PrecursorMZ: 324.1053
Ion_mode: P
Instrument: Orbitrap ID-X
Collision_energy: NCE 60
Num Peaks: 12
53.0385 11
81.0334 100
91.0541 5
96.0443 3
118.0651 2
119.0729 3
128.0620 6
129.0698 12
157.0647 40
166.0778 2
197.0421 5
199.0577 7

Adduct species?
[M+H]+
Give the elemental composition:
C19H17NO2S
Which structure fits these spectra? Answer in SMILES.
c1ccoc1CNC(=O)C(Sc1ccccc1)c1ccccc1
Exam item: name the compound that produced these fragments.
N-(2-furylmethyl)-2-phenyl-2-(phenylsulfanyl)acetamide
